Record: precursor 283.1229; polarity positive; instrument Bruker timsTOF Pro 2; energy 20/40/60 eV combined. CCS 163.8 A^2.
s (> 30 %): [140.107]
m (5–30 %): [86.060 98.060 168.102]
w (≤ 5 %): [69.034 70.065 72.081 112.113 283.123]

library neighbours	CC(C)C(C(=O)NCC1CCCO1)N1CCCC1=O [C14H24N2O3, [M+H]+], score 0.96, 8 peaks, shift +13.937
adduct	[M+H]+
candidate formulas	C20H14N2 (-0.3 ppm), C12H18N4O2S (+2.0 ppm), C11H20ClFN2O3 (+3.5 ppm); 25 CHNOPSFCl formulas within 10 ppm
formula	C12H18N4O2S
smiles	Cc1nsc(NC(=O)C(C(C)C)N2CCCC2=O)n1
